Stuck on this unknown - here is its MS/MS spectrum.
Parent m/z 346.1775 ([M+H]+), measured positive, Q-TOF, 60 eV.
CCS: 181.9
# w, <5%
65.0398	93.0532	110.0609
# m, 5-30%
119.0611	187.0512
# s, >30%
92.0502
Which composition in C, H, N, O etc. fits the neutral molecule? C18H23N3O4
Top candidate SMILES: COCC1CN(C(=O)c2cnc3cc(C)ccn3c2=O)CC(C)(C)O1
